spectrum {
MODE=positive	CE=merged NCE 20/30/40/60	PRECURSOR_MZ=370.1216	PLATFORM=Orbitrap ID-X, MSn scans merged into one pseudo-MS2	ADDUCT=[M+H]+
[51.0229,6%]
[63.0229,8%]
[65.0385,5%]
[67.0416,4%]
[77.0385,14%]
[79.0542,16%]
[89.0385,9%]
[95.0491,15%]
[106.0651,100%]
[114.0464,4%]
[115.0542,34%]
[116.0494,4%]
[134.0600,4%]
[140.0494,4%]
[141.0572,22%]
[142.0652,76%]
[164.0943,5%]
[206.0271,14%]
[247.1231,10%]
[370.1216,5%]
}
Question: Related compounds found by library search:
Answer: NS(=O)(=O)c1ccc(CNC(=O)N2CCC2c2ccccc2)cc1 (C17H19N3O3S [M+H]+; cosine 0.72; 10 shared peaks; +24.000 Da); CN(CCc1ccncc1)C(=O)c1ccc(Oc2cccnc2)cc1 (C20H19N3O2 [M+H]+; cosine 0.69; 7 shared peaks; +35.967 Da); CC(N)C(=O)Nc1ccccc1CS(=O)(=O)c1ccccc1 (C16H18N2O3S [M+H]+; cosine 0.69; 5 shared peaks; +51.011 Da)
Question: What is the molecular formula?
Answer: C19H19N3O3S
Question: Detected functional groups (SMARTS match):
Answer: amide, aniline nitrogen, sulfonamide, benzene ring, pyridine
Question: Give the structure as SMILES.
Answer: CNC(=O)Cc1ccc(NS(=O)(=O)c2c(C)ccc3cccnc23)cc1
